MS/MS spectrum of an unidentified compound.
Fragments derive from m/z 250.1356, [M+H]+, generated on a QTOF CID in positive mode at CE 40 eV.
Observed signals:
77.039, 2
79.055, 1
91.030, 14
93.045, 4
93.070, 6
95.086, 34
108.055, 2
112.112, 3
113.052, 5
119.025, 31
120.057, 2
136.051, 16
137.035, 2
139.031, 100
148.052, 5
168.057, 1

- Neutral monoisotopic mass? 249.1277
- Parent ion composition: C13H17FN3O+
- Assigned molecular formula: C13H16FN3O
- Unsaturation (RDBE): 7
- Propose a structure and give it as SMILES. O=C(Nc1cccnc1F)N1CC2CCCCC21
- Record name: rac-(1R,6R)-N-(2-fluoropyridin-3-yl)-7-azabicyclo[4.2.0]octane-7-carboxamide
